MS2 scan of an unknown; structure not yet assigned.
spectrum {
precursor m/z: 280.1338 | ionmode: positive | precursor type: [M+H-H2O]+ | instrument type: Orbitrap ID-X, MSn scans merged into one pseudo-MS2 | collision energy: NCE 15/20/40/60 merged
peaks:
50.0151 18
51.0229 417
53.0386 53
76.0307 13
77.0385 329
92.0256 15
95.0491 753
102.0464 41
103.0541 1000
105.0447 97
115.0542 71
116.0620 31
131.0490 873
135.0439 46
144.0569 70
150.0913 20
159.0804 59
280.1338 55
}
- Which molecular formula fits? C18H19NO3
- Name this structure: (-)-aegeline
- What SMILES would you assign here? COc1ccc(C(O)CNC(=O)C=Cc2ccccc2)cc1
